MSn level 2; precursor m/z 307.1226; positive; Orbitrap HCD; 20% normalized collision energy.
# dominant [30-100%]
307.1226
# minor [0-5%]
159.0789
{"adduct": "[M+H]+", "neutral_mass": "306.1150", "candidate_formulas": "C14H18N4O2S (+0.9 ppm), C10H21ClF2N2O4 (-1.5 ppm), C9H19ClN8S (+3.7 ppm); 20 CHNOPSFCl formulas within 5 ppm", "formula": "C14H18N4O2S", "smiles": "CS(=O)(=O)N1CCC(CNc2ncnc3ccccc23)C1"}
